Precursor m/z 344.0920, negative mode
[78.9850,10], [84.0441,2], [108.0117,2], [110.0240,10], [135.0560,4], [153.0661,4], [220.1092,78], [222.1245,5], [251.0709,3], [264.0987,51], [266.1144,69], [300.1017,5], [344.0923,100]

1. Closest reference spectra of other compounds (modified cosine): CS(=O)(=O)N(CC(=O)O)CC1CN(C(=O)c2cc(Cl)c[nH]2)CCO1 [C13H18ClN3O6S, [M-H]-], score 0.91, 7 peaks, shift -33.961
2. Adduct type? [M-H]-
3. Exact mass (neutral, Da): 345.0995
4. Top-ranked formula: C13H19N3O6S
5. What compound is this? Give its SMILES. OC(=O)CN(CC1CN(C(=O)c2ccc[nH]2)CCO1)S(C)(=O)=O
6. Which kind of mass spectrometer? Bruker timsTOF Pro 2
7. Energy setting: 20 eV
8. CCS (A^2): 171.0
